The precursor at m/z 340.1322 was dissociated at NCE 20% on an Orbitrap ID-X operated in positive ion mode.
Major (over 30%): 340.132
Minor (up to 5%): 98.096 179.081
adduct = [M+H]+
formula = C15H21N3O4S
name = 4-METHYL-1-({5-[5-(PROPAN-2-YL)-1,3,4-OXADIAZOL-2-YL]FURAN-2-YL}SULFONYL)PIPERIDINE
smiles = CC1CCN(S(=O)(=O)c2ccc(-c3nnc(C(C)C)o3)o2)CC1
